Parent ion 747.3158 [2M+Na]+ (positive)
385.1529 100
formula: C22H22N2O3
precursor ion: C44H44N4NaO6+
fragments: 385.1529 C22H22N2NaO3+
instrument: Bruker timsTOF Pro 2
collision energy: 40 eV
ccs: 267.9
